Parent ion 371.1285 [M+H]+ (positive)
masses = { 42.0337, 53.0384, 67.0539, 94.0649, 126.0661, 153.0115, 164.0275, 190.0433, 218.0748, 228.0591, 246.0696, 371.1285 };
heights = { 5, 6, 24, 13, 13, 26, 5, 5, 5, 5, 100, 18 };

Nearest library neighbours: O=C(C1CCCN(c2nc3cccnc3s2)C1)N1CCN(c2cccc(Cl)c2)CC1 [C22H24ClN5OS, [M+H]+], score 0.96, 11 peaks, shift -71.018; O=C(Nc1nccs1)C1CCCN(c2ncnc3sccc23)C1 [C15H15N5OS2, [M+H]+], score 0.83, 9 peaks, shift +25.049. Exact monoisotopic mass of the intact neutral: 370.1212. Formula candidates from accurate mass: C17H18N6O2S (+0.1 ppm), C17H24ClN2O3P (-0.2 ppm), C9H19F5N6O2S (+0.5 ppm), C13H23FN2O7S (+0.6 ppm), C12H21F3N6S2 (-2.4 ppm); 58 CHNOPSFCl formulas within 5 ppm. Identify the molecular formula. C17H18N6O2S. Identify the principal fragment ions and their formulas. 246.0696 C12H12N3OS+, 126.0661 C5H8N3O+, 94.0649 C6H8N+, 67.0539 C5H7+, 53.0384 C4H5+. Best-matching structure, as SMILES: COc1cc(NC(=O)C2CCCN(c3ncnc4sccc34)C2)ncn1. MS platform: Orbitrap ID-X. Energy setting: stepped or merged NCE 20/30/60.
